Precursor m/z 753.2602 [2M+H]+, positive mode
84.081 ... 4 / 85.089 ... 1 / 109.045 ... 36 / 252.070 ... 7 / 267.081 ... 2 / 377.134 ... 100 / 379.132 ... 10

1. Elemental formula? C19H21FN2O3S
2. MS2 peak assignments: 109.045 C7H6F+; 84.081 C5H10N+
3. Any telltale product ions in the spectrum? 109.045 = fluorobenzyl, 84.081 = tetrahydropyridinium (piperidine type)
4. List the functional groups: amide; sulfonamide; benzene ring; piperidine; aryl fluoride
5. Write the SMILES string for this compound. c1c(C(=O)NCc2ccc(F)cc2)cccc1S(=O)(=O)N1CCCCC1
6. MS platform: Bruker timsTOF Pro 2
7. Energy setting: stepped 20/40/60 eV
8. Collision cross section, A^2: 277.5
